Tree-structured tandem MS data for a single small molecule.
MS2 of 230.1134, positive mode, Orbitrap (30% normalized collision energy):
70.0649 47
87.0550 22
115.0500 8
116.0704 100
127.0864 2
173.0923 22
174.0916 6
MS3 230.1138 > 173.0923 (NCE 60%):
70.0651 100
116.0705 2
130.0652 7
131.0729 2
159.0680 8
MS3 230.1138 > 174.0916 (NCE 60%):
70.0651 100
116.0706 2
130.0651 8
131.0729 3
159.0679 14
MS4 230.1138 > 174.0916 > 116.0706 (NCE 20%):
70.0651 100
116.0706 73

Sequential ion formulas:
C9H16N3O4+ -(C2H3NO)-> C7H13N2O3+
1. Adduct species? [M+H]+
2. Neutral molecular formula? C9H15N3O4
3. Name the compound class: Amino acids, peptides, and analogues
4. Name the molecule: H-Gly-Gly-Pro-OH
5. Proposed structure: NCC(=O)NCC(=O)N1CCCC1C(=O)O
